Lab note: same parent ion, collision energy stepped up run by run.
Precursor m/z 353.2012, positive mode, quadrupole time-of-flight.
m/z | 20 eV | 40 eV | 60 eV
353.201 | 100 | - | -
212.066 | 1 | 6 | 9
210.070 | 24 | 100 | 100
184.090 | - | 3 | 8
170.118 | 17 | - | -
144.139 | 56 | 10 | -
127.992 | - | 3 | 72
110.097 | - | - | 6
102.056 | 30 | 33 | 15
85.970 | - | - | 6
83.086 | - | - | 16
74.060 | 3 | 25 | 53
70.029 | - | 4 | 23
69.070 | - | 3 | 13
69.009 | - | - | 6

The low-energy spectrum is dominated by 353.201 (C17H29N4O2S+), the high-energy spectrum by 210.070 (C9H12N3OS+).
What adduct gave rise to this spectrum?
[M+H]+
Main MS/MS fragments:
210.070 C9H12N3OS+; 170.118 C9H16NO2+; 144.139 C8H18NO+; 127.992 C3H2N3OS+; 102.056 C4H8NO2+; 83.086 C6H11+; 74.060 C3H8NO+; 70.029 C3H4NO+
Which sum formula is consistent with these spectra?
C17H28N4O2S
Canonical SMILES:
C(=O)(Nc1nnc(C2CCCCC2)s1)N(CCOC)C1CCCC1
